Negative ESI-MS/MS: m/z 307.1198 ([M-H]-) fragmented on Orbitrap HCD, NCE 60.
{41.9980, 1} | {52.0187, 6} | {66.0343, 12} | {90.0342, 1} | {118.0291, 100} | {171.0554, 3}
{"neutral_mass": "308.1273", "formula": "C17H16N4O2", "fragments": "66.0343 C4H4N-, 52.0187 C3H2N-", "groups": "amide; benzene ring; pyrazole", "smiles": "c12c(n[nH]c1C(=O)NCCn1cccc1)-c1ccccc1OC2"}
